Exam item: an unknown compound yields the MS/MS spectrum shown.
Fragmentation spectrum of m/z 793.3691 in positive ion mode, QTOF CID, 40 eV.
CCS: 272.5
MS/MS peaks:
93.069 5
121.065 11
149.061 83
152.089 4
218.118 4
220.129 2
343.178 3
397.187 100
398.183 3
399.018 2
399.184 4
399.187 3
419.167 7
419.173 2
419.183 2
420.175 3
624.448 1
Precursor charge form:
[2M+H]+
Which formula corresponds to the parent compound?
C21H24N4O4
Propose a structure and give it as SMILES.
CCCc1nc(-c2noc(C3CCCN3C(=O)c3ccccc3OCC)n2)co1
